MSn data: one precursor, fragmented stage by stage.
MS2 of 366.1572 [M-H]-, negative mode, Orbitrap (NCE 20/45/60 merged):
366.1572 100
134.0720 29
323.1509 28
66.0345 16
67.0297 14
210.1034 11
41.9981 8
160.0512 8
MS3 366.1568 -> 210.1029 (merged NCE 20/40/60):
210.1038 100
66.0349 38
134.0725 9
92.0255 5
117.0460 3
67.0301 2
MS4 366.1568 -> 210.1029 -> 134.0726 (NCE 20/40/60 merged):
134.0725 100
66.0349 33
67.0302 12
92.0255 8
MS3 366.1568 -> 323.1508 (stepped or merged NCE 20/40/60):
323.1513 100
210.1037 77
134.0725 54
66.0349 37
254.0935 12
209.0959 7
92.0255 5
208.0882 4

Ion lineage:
C19H20N5O3- -(C6H8N2O3)-> C13H12N3- -(C6H4)-> C7H8N3-
C19H20N5O3- -(CHNO)-> C18H19N4O2-
Formula: C19H21N5O3
Smiles: Nc1nc(C2CC2)ncc1C(=O)Nc1cccc(C(=O)N2CCOCC2)c1
Name: 4-amino-2-cyclopropyl-N-[3-(morpholine-4-carbonyl)phenyl]pyrimidine-5-carboxamide
